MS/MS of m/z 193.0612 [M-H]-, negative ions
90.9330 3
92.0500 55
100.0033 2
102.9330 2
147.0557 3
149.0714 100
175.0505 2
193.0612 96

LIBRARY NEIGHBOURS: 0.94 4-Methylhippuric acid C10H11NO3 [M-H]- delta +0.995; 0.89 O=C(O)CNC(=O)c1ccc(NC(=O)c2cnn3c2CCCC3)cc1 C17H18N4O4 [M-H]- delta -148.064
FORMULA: C9H10N2O3
PRECURSOR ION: C9H9N2O3-
CLASS: Benzenoids > Benzene and substituted derivatives > Benzoic acids and derivatives
NP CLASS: Amino acids and Peptides; Small peptides; Aminoacids
GROUPS: carboxylic acid, amide, aniline nitrogen, benzene ring
SMILES: Nc1ccc(C(=O)NCC(=O)O)cc1
NAME: 4-Aminohippuric acid
REPORTED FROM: Daphnia magna
INSTRUMENT: Orbitrap ID-X
COLLISION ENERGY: NCE 20/30/60 merged
